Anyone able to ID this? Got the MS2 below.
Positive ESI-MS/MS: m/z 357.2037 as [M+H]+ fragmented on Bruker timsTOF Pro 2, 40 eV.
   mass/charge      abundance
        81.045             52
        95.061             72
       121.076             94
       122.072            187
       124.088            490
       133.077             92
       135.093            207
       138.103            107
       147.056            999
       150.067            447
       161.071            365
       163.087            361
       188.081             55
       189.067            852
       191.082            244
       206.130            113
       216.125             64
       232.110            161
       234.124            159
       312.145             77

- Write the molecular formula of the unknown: C18H24N6O2
- Structure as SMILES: n1ccc(C2C(C(=O)N3CCn4cncc4C3)CCC(=O)N2CC)n1C
